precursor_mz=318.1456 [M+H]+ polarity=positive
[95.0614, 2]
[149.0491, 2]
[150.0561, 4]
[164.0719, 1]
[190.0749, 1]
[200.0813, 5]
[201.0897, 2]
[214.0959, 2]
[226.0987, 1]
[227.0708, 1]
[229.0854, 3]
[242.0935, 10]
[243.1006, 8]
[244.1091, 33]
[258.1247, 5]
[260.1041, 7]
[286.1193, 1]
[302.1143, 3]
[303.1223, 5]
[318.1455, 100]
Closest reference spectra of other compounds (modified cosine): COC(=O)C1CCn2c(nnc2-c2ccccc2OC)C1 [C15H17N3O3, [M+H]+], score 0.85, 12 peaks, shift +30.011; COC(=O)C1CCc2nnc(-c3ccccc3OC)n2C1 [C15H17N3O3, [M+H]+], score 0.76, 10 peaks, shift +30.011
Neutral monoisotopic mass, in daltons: 317.1376
Formula: C16H19N3O4
What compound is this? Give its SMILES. COC(=O)C1CCn2c(nnc2-c2ccc(OC)cc2OC)C1
MS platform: Bruker timsTOF Pro 2
Energy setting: 20/40/60 eV combined
Collision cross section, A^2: 173.7
